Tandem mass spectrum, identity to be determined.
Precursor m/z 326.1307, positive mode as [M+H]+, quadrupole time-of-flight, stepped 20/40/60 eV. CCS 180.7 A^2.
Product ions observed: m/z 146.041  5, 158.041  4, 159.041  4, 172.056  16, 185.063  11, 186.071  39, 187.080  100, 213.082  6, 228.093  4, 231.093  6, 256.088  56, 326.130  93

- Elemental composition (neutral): C18H16FN3O2
- Elucidated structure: O1CCC(c2noc(-c3cc(C4CC4)nc4ccc(F)cc34)n2)C1
